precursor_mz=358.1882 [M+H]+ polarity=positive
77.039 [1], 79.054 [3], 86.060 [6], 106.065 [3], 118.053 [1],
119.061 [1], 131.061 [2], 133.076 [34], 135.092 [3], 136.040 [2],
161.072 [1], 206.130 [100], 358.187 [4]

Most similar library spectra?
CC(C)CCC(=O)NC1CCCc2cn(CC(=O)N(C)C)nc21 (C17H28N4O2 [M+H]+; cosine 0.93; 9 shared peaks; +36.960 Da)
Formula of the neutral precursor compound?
C18H23N5O3
Which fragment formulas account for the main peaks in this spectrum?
206.130 C11H16N3O+; 135.092 C8H11N2+; 133.076 C8H9N2+; 106.065 C7H8N+; 86.060 C4H8NO+
Seeing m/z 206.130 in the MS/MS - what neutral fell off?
C7H8N2O2
Substructures:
amide; methoxy; pyridine; pyrazole
Structure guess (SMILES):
COc1ncccc1C(=O)NC1CCCc2cn(CC(=O)N(C)C)nc21
Which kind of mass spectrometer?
Bruker timsTOF Pro 2
Energy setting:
20/40/60 eV combined
CCS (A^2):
187.7
